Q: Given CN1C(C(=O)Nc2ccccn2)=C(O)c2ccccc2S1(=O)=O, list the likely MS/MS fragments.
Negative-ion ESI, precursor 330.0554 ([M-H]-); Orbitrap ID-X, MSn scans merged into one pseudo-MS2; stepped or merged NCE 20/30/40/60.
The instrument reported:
LARGE (> 30 %): [93.0455,119.0501,131.0373,144.0453,146.0608,266.0924]
MEDIUM (5–30 %): [41.0031,120.9990,128.0504,148.9939,162.0668,168.9960,192.0121,210.0222,330.0538]
SMALL (≤ 5 %): [77.0395,91.0551,136.0225,147.0435,164.0171]
